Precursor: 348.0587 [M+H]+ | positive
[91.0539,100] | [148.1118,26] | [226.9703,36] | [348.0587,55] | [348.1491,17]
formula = C17H18BrNO2
fragments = 226.9703 C9H8BrO2+; 148.1118 C10H14N+; 91.0539 C7H7+
groups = ester, tertiary amine, benzene ring, aryl bromide
smiles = c1ccc(Br)cc1C(=O)OCCN(C)Cc1ccccc1
instrument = Orbitrap ID-X
collision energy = NCE 20/30 merged
